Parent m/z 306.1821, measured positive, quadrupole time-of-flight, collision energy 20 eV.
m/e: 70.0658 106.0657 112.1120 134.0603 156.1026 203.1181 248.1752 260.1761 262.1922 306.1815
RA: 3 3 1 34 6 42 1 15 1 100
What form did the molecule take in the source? [M+H]+. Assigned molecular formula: C16H23N3O3. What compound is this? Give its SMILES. C(C)N(CC(=O)O)C1CC(NC(=O)CCc2ccncc2)C1.
